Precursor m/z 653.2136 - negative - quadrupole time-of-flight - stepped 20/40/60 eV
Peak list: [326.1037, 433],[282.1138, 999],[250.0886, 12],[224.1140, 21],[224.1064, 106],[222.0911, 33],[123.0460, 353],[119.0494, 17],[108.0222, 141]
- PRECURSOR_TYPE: [2M-H]-
- Composition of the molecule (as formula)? C18H17NO5
- Assign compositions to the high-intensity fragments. 326.1037 C18H16NO5-, 282.1138 C17H16NO3-, 224.1064 C15H14NO-, 222.0911 C15H12NO-, 123.0460 C7H7O2-, 108.0222 C6H4O2-
- Hydrogen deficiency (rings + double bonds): 11
- Which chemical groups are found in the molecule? carboxylic acid; amide; methoxy; benzene ring
- Structure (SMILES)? COc1ccccc1OCC(=O)N1CC(C(=O)O)c2ccccc21
